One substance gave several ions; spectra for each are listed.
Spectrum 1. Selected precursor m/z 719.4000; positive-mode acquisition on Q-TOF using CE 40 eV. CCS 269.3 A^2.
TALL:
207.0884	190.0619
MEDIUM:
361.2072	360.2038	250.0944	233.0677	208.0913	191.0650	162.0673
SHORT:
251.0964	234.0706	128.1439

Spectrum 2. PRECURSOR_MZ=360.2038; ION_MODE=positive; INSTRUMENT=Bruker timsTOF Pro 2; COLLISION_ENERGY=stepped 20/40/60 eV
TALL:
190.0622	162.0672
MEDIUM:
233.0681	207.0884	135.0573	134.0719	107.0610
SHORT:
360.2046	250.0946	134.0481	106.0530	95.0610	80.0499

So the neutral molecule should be 359.1964 from 719.4000 as [2M+H]+; 359.1965 from 360.2038 as [M+H]+.
Q: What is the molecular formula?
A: C18H25N5O3
Q: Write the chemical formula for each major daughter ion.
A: from the [2M+H]+ precursor, 360.2038 C18H26N5O3+; 250.0944 C10H12N5O3+; 233.0677 C10H9N4O3+; 207.0884 C9H11N4O2+; 190.0619 C9H8N3O2+
Q: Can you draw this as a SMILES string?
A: Cc1nn(CC(=O)NC(=O)NC2CCCC(C)C2C)c(=O)c(C#N)c1C
